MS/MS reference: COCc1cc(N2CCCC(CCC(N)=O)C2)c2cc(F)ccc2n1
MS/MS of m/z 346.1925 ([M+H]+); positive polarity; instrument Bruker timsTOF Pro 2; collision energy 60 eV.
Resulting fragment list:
s over 30%: m/z 96.081 [C6H10N+] 133.045 134.041 160.056 [C10H7FN+] 255.129 [C16H16FN2+]
m 5 to 30%: m/z 79.054 [C6H7+] 140.051 158.040 [C10H5FN+] 175.067 [C10H8FN2+] 187.067 [C11H8FN2+] 199.069 [C12H8FN2+] 200.076 [C12H9FN2+] 201.082 [C12H10FN2+] 213.082 [C13H10FN2+] 225.083 [C14H10FN2+] 227.099 [C14H12FN2+] 239.099 [C15H12FN2+] 241.113 [C15H14FN2+] 253.114 [C16H14FN2+] 270.141 [C16H17FN3+]
Collision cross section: 181.8
